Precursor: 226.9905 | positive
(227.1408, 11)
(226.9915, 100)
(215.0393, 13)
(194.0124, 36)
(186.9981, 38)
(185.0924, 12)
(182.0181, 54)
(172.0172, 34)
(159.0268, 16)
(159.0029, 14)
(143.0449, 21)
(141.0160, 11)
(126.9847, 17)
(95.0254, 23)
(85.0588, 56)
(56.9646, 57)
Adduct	[M+Na]+
Formula	C7H9O3PS
Rdbe	4
Smiles	CP(C)(=O)c1ccc(C(=O)O)s1
Instrument	Orbitrap ID-X
Collision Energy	merged NCE 15/20/60
